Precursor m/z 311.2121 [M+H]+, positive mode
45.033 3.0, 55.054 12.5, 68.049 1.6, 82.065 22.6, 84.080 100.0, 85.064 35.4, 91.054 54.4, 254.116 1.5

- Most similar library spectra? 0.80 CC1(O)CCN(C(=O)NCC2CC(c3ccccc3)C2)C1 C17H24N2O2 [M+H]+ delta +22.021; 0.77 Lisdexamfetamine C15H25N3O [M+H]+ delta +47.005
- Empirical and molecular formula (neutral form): C20H26N2O
- Are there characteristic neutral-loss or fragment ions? 91.054 = benzyl/tropylium; 84.080 = tetrahydropyridinium (piperidine type)
- What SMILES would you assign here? c1cccc(CN(Cc2ccccc2)C2CCNCC2OC)c1
- Which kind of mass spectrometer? Orbitrap ID-X
- Energy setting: NCE 60
